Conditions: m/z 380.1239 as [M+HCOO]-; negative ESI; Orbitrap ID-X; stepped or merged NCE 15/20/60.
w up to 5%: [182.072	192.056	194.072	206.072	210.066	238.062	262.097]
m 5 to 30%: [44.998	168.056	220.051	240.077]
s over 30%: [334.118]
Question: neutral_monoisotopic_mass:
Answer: 335.1270
Question: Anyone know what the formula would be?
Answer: C19H17N3O3
Question: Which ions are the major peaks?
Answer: 334.118 C19H16N3O3-, 240.077 C13H10N3O2-, 220.051 C13H6N3O-
Question: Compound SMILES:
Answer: Cc1ccc(CNc2ncnc3ccc(-c4ccc(CO)o4)cc23)o1
